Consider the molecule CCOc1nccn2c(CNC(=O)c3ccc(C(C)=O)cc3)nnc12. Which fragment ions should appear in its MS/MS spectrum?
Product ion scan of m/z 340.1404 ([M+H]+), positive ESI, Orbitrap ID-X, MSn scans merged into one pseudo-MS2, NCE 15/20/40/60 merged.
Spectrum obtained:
91.054 ... 254, 119.049 ... 101, 137.046 ... 194, 147.044 ... 784, 149.046 ... 102, 177.077 ... 157, 312.109 ... 161, 340.140 ... 999
